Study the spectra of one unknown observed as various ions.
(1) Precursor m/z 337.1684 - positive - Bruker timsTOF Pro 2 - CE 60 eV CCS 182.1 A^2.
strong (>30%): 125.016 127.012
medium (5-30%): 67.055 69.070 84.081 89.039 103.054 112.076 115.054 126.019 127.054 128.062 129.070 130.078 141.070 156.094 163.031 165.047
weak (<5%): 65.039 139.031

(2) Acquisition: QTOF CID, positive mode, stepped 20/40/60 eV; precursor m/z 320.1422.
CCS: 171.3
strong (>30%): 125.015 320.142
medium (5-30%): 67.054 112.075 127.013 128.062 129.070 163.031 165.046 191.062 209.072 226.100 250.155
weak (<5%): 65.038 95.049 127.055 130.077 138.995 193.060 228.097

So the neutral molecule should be 336.1611 from 337.1684 as [M+H]+, 336.1615 from 320.1422 as [M+H-NH3]+.
formula	C18H25ClN2O2
fragments	from the [M+H-NH3]+ precursor, 226.100 C12H17ClNO+; 163.031 C10H8Cl+; 128.062 C10H8+; 125.015 C7H6Cl+; 67.054 C5H7+
smiles	NC1CCC(C(=O)NCC2(c3ccccc3Cl)CCOCC2)C1
